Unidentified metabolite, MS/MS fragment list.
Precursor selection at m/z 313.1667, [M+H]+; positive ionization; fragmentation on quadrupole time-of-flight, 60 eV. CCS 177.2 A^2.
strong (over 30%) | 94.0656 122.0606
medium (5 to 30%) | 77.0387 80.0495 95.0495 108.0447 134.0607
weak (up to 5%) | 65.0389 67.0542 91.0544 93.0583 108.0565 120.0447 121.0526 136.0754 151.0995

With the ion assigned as [M+H]+, the free molecule has mass 313.1667 - 1.0073 = 312.1594.
Of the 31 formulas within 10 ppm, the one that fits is C17H20N4O2 (+2.6 ppm, RDBE 10).
How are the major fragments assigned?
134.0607 C8H8NO+, loss of C9H13N3O
122.0606 C7H8NO+, loss of C10H13N3O
95.0495 C6H7O+, loss of C11H14N4O
94.0656 C6H8N+, loss of C11H13N3O2
77.0387 C6H5+, loss of C11H16N4O2; phenyl
Q: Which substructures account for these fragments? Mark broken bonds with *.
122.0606 *Oc1ccccc1N(*)C
95.0495 *Oc1ccccc1*
77.0387 *c1ccccc1*
The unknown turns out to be 2-ethoxy-N-methyl-N-{[3-(1-methyl-1H-pyrazol-4-yl)-1,2-oxazol-5-yl]methyl}aniline; its formula is C17H20N4O2 and its SMILES is CCOc1ccccc1N(C)Cc1cc(-c2cnn(C)c2)no1.
